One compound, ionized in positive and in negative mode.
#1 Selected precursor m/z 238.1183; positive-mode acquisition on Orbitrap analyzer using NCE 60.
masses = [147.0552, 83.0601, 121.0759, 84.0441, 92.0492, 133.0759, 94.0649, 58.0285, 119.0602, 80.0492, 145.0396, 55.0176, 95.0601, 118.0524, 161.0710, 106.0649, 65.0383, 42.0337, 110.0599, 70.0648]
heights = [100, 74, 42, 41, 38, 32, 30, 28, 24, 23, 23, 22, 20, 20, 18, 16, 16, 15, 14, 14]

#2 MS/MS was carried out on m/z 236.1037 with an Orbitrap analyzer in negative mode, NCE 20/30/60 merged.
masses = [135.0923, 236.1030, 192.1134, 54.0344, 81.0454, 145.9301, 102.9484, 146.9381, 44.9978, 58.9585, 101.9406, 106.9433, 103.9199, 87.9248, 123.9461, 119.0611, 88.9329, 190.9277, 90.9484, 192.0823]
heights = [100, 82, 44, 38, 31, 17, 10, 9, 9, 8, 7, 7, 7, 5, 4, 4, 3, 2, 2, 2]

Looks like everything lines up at 237.1110 from 238.1183 as [M+H]+; 237.1110 from 236.1037 as [M-H]- neutral.
Empirical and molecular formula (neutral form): C11H15N3O3. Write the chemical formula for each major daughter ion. from the [M+H]+ precursor, 147.0552 C8H7N2O+, 121.0759 C7H9N2+, 92.0492 C6H6N+, 84.0441 C4H6NO+, 83.0601 C4H7N2+. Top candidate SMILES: CN1C(=O)CCC(C(=O)O)C1c1ccnn1C.
